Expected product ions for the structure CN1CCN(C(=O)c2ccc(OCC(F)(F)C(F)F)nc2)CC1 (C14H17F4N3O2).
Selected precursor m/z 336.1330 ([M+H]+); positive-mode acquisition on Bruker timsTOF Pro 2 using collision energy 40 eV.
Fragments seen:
- 293.092  2
- 236.034  100
- 208.039  12
- 168.044  5
- 95.013  2
- 93.022  3
Ion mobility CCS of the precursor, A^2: 183.8
